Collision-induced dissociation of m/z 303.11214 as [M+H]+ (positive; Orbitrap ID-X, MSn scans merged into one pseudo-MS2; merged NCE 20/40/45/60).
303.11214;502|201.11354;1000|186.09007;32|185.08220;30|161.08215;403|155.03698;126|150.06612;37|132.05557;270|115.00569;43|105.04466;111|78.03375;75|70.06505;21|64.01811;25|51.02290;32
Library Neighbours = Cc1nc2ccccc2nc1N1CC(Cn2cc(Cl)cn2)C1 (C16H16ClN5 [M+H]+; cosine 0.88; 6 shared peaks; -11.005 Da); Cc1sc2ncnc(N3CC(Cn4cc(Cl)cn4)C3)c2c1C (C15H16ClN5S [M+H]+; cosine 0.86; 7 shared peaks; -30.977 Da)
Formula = C14H15ClN6
Fragments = 201.11354 C11H13N4+; 161.08215 C8H9N4+; 155.03698 C7H8ClN2+; 132.05557 C7H6N3+; 115.00569 C4H4ClN2+; 105.04466 C6H5N2+; 78.03375 C5H4N+; 51.02290 C4H3+
Groups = pyrazole; pyrimidine; aryl chloride
Smiles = Cn1ccc2c(N3CC(Cn4cc(Cl)cn4)C3)ncnc21
